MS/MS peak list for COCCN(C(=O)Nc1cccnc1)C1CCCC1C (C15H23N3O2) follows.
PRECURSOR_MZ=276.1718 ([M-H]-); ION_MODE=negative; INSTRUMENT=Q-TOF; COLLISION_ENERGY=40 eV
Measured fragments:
mz = [124.1134, 119.0615, 117.0462, 93.0450, 78.0362]
intensity = [100, 12, 10, 11, 4]
Collision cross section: 170.5
